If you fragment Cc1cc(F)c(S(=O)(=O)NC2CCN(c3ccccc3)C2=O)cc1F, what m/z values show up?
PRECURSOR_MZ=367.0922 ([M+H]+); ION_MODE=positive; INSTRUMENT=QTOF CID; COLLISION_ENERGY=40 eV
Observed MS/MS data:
strong (>30%): 106.0662 175.0034 [C7H5F2OS+]
medium (5-30%): 77.0401 93.0582 104.0506 105.0581 127.0363 [C7H5F2+] 130.0660 131.0736 132.0817 143.0311 146.0483 155.0421 160.0763 175.0872 190.9978 [C7H5F2O2S+]
weak (<5%): 115.0362 [C6H5F2+] 119.0731 [C8H9N+] 132.0446 [C8H6NO+] 173.0239
CCS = 181.6
